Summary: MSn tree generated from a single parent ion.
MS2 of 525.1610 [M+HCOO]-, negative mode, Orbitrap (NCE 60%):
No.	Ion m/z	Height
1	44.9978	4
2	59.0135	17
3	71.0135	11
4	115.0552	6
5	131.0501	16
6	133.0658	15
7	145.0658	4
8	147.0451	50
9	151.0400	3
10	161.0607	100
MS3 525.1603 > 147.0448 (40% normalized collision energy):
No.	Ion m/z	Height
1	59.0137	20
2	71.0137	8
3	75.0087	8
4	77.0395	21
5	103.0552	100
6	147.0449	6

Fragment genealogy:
C24H29O13- -(C15H22O11)-> C9H7O2-
What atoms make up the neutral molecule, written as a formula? C23H28O11
What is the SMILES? OC1C=C(C(=O)OC)CC(OC2OC(COC(=O)C=Cc3ccccc3)C(O)C(O)C2O)C1O
